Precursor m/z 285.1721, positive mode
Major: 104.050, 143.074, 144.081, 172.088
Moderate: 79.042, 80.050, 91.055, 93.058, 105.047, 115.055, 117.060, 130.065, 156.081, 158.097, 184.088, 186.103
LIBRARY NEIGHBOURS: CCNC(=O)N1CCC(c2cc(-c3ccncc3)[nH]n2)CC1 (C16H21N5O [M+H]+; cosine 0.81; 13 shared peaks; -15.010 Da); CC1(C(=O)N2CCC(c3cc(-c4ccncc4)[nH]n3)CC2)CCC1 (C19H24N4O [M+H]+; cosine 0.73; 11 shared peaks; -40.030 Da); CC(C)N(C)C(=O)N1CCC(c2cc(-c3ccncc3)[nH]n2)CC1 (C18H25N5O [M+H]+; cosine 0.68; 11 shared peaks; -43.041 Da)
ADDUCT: [M+H]+
NEUTRAL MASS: 284.1637
FORMULA: C16H20N4O
FRAGMENTS: 186.103 C11H12N3+; 172.088 C10H10N3+; 104.050 C7H6N+
GROUPS: amide, pyridine, piperidine, pyrazole
SMILES: c1cnccc1-c1cc(C2CCN(C(=O)CC)CC2)n[nH]1
INSTRUMENT: Bruker timsTOF Pro 2
COLLISION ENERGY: 60 eV
